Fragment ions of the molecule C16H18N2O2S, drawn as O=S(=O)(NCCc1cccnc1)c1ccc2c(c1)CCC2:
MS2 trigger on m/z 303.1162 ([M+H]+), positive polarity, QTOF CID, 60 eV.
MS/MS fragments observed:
121.0766 13 C7H9N2+
117.0701 10 C9H9+
115.0548 21 C9H7+
106.0656 15 C7H8N+
93.0577 100 C6H7N+
92.0499 16 C6H6N+
91.0546 13 C7H7+
78.0337 5 C5H4N+
77.0386 3 C6H5+
67.0419 4
65.0386 2
CCS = 174.1
